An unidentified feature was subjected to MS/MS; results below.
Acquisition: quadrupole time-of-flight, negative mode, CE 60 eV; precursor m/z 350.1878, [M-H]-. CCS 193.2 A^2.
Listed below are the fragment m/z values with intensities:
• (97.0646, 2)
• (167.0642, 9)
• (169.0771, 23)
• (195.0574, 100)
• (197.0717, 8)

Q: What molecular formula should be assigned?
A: C21H25N3O2
Q: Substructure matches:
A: urea, benzene ring, pyridine, piperidine
Q: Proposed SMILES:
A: O=C(Nc1ccnc(-c2ccccc2)c1)N1CCCC2(CCOCC2)C1
Q: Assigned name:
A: N-(2-phenylpyridin-4-yl)-9-oxa-2-azaspiro[5.5]undecane-2-carboxamide
